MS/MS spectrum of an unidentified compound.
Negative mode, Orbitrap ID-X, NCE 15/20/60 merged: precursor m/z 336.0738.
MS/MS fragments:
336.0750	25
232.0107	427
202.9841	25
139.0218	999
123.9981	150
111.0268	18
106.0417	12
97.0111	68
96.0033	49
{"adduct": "[M-H]-", "fragments": "232.0107 C8H10NO3S2-; 139.0218 C7H7OS-; 123.9981 C6H4OS-; 97.0111 C5H5S-; 96.0033 C5H4S-", "formula": "C16H19NO3S2", "rdbe": "8", "smiles": "CC(=O)c1ccc(CCNS(=O)(=O)CCc2ccccc2)s1"}
